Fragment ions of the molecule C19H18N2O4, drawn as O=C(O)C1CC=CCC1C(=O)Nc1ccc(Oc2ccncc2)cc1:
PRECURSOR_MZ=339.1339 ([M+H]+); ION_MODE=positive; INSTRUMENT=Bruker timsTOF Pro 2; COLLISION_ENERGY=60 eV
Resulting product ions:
79.043 59
96.045 46
109.053 11
116.051 8
142.066 4
143.074 5
144.046 8
159.093 12
170.061 6
185.072 8
186.080 32
187.088 99
188.084 15
197.072 40
211.088 17
213.067 40
239.082 36
241.098 8
267.077 100
285.088 27
